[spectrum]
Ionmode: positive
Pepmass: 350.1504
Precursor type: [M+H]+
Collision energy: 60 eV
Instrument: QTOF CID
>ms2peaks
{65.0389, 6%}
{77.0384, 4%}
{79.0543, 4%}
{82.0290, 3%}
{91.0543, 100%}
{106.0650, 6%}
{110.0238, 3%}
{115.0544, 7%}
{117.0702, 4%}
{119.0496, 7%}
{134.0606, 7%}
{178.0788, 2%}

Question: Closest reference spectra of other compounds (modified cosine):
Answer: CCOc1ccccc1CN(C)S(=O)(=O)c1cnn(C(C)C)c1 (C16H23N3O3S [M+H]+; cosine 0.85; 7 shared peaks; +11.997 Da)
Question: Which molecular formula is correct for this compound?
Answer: C20H19N3O3
Question: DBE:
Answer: 13
Question: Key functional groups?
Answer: amide, benzene ring
Question: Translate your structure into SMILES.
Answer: Cc1ncoc1C(=O)N(Cc1ccccc1)Cc1cccc(C(N)=O)c1
Question: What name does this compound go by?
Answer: N-benzyl-N-[(3-carbamoylphenyl)methyl]-4-methyl-1,3-oxazole-5-carboxamide
